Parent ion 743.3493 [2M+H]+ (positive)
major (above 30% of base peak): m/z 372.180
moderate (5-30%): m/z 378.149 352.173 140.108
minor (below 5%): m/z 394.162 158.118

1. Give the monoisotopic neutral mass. 371.1708
2. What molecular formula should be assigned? C19H24F3NO3
3. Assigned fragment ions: 140.108 C8H14NO+
4. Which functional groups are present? carboxylic acid, amide, benzene ring, piperidine, trifluoromethyl
5. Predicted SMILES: CC(CC(=O)N1CCCC(CCC(=O)O)C1)c1ccccc1C(F)(F)F
6. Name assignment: 3-(1-{3-[2-(trifluoromethyl)phenyl]butanoyl}piperidin-3-yl)propanoic acid
7. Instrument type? Bruker timsTOF Pro 2
8. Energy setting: 40 eV
9. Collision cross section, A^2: 249.9
